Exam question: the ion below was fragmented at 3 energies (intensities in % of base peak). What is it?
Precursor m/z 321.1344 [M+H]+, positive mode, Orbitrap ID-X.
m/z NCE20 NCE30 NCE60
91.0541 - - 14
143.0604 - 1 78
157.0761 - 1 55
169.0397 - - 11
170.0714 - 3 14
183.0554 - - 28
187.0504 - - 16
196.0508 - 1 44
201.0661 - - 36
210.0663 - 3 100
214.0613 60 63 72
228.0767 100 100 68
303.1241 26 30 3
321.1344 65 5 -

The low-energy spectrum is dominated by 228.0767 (C12H10N3O2+), the high-energy spectrum by 210.0663 (C12H8N3O+).
1. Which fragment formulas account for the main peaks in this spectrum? 303.1241 C18H15N4O+, 228.0767 C12H10N3O2+, 214.0613 C11H8N3O2+, 210.0663 C12H8N3O+, 196.0508 C11H6N3O+, 183.0554 C11H7N2O+, 170.0714 C10H8N3+, 169.0397 C10H5N2O+
2. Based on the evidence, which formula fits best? C18H16N4O2
3. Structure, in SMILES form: Cc1ccc(NC(=O)c2[nH]cnc2C(=O)Nc2ccccc2)cc1
